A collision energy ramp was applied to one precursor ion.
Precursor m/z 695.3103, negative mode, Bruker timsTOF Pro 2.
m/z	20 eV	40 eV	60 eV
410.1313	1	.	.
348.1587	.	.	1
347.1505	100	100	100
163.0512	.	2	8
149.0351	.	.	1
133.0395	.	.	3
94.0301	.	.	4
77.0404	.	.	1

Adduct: [2M-H]-
Fragments: 347.1505 C20H19N4O2-
Formula: C20H20N4O2
Smiles: c1(N(CCNC(=O)c2ccc(O)nc2)Cc2ccccc2)ccccn1
Name: N-{2-[benzyl(pyridin-2-yl)amino]ethyl}-6-hydroxypyridine-3-carboxamide
